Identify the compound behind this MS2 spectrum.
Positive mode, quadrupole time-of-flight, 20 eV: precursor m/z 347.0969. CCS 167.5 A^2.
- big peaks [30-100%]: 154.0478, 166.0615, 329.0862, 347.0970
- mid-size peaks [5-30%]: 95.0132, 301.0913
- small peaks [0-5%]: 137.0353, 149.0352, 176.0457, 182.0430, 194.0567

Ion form [M+H]+; neutral M computed as 347.0969 - 1.0073 = 346.0896.
Elemental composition C13H13F3N4O4 (+2.1 ppm, RDBE 8), picked from 101 formulas within 10 ppm.
Proposed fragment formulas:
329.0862 C13H12F3N4O3+, loss of water (H2O)
301.0913 C12H12F3N4O2+, loss of CH2O2
182.0430 C6H7F3NO2+, loss of C7H7N3O2
176.0457 C8H6N3O2+, loss of C5H8F3NO2
166.0615 C7H8N3O2+, loss of C6H6F3NO2
154.0478 C5H7F3NO+, loss of C8H7N3O3
95.0132 C5H3O2+, loss of C8H11F3N4O2
In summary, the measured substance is CC(C)(NC(=O)C(F)(F)F)C(=O)NCc1noc(-c2ccco2)n1, of composition C13H13F3N4O4.
